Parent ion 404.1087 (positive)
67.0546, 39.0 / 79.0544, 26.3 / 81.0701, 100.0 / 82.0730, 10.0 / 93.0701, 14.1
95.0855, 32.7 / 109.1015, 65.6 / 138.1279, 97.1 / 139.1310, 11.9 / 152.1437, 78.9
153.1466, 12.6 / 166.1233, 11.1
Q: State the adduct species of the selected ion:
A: [M+H]+
Q: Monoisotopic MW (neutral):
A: 403.1008
Q: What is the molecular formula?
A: C18H22BrN5O
Q: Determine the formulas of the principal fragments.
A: 152.1437 C10H18N+, 138.1279 C9H16N+, 109.1015 C8H13+, 81.0701 C6H9+, 67.0546 C5H7+
Q: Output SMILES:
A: c1cc(Br)ccc1-c1nnn(CC(=O)N2CCC3CCCCC3C2)n1
Q: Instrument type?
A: Bruker timsTOF Pro 2
Q: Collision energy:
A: 60 eV
Q: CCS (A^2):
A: 198.1
